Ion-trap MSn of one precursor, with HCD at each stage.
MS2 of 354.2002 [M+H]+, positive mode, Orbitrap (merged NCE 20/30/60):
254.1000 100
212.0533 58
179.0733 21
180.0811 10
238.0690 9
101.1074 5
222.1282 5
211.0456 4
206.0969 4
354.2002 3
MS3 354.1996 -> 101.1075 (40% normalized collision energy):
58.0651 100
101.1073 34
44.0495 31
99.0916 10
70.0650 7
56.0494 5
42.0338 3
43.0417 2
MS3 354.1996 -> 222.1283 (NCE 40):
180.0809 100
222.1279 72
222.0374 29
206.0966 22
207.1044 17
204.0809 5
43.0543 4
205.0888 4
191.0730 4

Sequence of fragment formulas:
C21H28N3S+ -(C16H15NS)-> C5H13N2+
C21H28N3S+ -(C5H12N2S)-> C16H16N+
1. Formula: C21H27N3S
2. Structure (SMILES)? CC(C)c1ccc2c(c1)C(N1CCN(C)CC1)Cc1cccnc1S2
